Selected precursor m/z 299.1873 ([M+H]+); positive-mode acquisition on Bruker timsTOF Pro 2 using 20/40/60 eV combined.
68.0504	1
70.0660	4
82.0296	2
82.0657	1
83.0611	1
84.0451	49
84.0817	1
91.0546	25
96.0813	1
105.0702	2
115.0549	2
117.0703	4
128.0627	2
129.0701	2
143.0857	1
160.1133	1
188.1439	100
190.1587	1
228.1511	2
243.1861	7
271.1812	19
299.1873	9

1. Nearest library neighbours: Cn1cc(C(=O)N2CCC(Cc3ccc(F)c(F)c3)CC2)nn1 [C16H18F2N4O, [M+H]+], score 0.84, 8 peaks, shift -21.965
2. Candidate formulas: C17H22N4O (+2.2 ppm), C17H30S2 (+3.8 ppm), C13H28ClFN2O2 (-7.7 ppm); 17 CHNOPSFCl formulas within 10 ppm
3. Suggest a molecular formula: C17H22N4O
4. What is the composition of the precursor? C17H23N4O+
5. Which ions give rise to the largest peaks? 188.1439 C13H18N+; 117.0703 C9H9+; 91.0546 C7H7+; 84.0451 C4H6NO+; 70.0660 C4H8N+
6. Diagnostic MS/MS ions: 91.0546 = benzyl/tropylium
7. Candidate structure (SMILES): Cn1cc(C(=O)N2CCC(CCc3ccccc3)CC2)nn1
